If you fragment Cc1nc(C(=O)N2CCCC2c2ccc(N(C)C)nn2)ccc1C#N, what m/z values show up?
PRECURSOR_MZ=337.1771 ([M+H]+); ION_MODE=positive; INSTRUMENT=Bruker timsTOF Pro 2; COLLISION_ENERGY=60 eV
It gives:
77.039 264 = C6H5+, 79.055 242, 91.055 361, 93.058 200 = C6H7N+, 106.066 404, 117.049 537, 118.053 621 = C7H6N2+, 118.066 270 = C8H8N+, 119.062 331 = C7H7N2+, 131.061 548 = C8H7N2+, 132.074 999, 133.078 653 = C8H9N2+, 146.072 222 = C8H8N3+, 160.088 463 = C9H10N3+, 161.095 703, 176.119 384 = C10H14N3+
